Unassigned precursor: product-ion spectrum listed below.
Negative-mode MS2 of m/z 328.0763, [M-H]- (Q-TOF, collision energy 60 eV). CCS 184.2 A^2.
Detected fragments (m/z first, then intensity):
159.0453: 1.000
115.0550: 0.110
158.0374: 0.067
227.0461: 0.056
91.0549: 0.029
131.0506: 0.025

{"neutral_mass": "329.0834", "precursor_ion": "C16H14N3O3S-", "fragments": "159.0453 C10H7O2-, 115.0550 C9H7-", "formula": "C16H15N3O3S", "rdbe": "11", "groups": "amide; benzene ring", "smiles": "Cc1ccc2oc(C(=O)Nc3nnc(C(C)C)s3)cc(=O)c2c1"}
